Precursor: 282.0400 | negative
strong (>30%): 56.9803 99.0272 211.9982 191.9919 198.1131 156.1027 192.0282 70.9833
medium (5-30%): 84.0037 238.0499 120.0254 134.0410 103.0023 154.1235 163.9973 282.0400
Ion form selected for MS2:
[M-H]-
Q: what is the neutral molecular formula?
C13H11F2NO2S
Looking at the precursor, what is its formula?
C13H10F2NO2S-
In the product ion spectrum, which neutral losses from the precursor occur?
CO2 (carbon dioxide) to 238.0499
Deduced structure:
CC(C)(C(=O)O)c1csc(-c2cc(F)ccc2F)n1
Instrument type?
Orbitrap ID-X, MSn scans merged into one pseudo-MS2
Collision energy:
stepped or merged NCE 15/20/40/60
